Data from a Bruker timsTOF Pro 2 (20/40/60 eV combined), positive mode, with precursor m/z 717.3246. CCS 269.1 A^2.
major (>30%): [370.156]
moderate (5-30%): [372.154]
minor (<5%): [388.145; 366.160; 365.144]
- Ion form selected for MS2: [2M+Na]+
- Assigned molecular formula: C18H25N3O2S
- Which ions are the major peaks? 370.156 C18H25N3NaO2S+
- DBE: 8
